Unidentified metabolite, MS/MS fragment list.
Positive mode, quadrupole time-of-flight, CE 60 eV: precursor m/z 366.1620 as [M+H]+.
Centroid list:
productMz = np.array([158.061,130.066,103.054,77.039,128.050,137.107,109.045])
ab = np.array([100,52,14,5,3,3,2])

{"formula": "C21H20FN3O2", "smiles": "Cc1[nH]c2ccccc2c1C(=O)NC1CCN(Cc2ccc(F)cc2)C1=O"}
